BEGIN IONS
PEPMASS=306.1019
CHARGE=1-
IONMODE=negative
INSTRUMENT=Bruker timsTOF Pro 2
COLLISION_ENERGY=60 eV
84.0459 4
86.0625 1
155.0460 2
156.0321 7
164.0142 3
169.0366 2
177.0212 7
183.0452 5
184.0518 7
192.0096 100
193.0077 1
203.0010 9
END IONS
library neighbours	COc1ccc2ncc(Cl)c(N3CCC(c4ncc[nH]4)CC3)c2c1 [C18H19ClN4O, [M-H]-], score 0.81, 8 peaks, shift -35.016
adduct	[M-H]-
formula	C15H18ClN3O2
fragments	203.0010 C10H4ClN2O-, 177.0212 C9H6ClN2-, 84.0459 C4H6NO-
rdbe	8
smiles	COc1ccc2ncc(Cl)c(NCC(C)(C)C(N)=O)c2c1
name	3-[(3-chloro-6-methoxyquinolin-4-yl)amino]-2,2-dimethylpropanamide
